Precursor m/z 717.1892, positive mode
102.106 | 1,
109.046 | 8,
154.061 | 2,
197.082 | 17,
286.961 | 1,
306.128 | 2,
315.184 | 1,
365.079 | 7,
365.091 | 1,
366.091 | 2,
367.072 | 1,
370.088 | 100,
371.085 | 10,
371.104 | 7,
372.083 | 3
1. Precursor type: [2M+Na]+
2. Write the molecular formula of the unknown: C18H18FNO3S
3. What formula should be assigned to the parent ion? C36H36F2N2NaO6S2+
4. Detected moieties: amide, sulfone, benzene ring, aryl fluoride
5. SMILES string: O=C(CS(=O)(=O)Cc1ccc(F)cc1)N1CCc2ccccc2C1
6. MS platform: Bruker timsTOF Pro 2
7. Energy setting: 60 eV
8. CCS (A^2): 259.2
